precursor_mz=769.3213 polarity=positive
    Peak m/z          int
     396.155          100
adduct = [2M+Na]+
formula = C20H19N7O
instrument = Bruker timsTOF Pro 2
collision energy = 20 eV
ccs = 284.6
